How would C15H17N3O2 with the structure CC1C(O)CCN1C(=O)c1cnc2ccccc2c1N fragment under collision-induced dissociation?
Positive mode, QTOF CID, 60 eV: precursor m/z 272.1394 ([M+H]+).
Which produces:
**+++ 30-100%** 128.050 [C9H6N+] 129.047
**++ 5-30%** 116.050 171.056 [C10H7N2O+] 102.035 101.040 89.040 143.061 [C9H7N2+] 130.044
**+ 0-5%** 142.053 [C9H6N2+] 75.024 77.039 [C6H5+]
CCS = 163.4
